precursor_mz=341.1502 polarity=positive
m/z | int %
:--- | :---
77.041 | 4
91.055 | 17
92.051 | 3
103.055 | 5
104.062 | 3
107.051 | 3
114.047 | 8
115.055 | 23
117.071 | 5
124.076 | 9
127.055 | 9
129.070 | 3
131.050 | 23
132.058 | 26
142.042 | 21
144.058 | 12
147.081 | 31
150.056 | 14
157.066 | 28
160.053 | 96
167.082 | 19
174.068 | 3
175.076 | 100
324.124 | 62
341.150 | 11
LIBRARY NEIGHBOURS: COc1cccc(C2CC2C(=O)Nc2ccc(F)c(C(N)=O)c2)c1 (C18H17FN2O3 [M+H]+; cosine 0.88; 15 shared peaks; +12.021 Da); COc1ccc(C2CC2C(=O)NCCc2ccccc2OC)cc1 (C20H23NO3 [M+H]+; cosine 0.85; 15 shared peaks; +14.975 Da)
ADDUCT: [M+H]+
CANDIDATE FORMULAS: C10H22FN6O4P (+1.5 ppm), C19H20N2O4 (+1.8 ppm), C14H21ClN6O2 (+4.3 ppm), C9H18F6N6O (-5.0 ppm), C8H21F4N6O2P (+8.7 ppm); 60 CHNOPSFCl formulas within 10 ppm
FORMULA: C19H20N2O4
DIAGNOSTIC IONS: 91.055 = benzyl/tropylium
SMILES: COc1ccc(C2CC2C(=O)Nc2cc(C(N)=O)ccc2OC)cc1
INSTRUMENT: Bruker timsTOF Pro 2
COLLISION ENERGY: 20/40/60 eV combined
CCS: 214.3
